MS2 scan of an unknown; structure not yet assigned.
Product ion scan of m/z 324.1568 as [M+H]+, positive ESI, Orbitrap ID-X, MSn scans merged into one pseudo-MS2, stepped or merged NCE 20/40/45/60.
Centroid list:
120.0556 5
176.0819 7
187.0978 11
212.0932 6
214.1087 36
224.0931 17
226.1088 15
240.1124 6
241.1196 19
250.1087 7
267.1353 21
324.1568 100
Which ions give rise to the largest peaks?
267.1353 C14H15N6+, 250.1087 C14H12N5+, 241.1196 C12H13N6+, 224.0931 C12H10N5+, 120.0556 C6H6N3+
Proposed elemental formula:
C16H17N7O
Functional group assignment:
lactam, pyrazole
Annotation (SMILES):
O=C1NCCC1n1cc(Nc2nccn3nc(C4CC4)cc23)cn1
